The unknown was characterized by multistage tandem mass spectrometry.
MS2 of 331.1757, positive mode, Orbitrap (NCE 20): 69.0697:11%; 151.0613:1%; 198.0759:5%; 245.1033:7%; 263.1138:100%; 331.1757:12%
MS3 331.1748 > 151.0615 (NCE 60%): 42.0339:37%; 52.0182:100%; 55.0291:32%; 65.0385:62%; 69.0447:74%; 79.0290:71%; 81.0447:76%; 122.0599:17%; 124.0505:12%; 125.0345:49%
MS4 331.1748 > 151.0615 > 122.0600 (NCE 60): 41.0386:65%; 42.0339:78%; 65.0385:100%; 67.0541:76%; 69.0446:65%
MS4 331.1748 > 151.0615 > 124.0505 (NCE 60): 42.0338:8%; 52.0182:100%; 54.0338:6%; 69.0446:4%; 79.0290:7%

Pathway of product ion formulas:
C17H23N4O3+ -(C11H16O2)-> C6H7N4O+ -(CHN)-> C5H6N3O+
{"adduct": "[M+H]+", "formula": "C17H22N4O3", "smiles": "CC(C1CC1)n1nccc1NC(=O)c1coc(C2CCOCC2)n1"}
